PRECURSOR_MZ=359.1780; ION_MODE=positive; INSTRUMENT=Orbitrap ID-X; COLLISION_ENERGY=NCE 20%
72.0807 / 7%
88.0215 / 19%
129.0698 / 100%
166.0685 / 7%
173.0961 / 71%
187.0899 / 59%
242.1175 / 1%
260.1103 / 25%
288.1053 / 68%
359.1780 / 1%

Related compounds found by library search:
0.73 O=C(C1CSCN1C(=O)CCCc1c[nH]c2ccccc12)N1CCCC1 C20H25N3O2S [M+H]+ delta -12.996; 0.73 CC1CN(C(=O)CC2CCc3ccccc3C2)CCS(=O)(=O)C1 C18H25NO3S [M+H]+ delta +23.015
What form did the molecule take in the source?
[M+H]+
Which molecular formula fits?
C20H26N2O2S
MS2 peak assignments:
288.1053 C16H18NO2S+; 173.0961 C12H13O+; 129.0698 C10H9+
Hydrogen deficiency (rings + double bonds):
9
Please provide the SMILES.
O=C(C1CSCN1C(=O)CC1CCc2ccccc2C1)N1CCCC1
